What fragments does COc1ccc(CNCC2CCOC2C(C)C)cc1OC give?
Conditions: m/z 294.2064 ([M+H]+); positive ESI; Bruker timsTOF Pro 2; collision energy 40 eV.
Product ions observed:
- 91.0547 = 0.03 C7H7+
- 107.0497 = 0.11 C7H7O+
- 108.0572 = 0.06 C7H8O+
- 135.0448 = 0.03 C8H7O2+
- 136.0521 = 0.03 C8H8O2+
- 151.0762 = 1.00 C9H11O2+
Collision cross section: 174.2
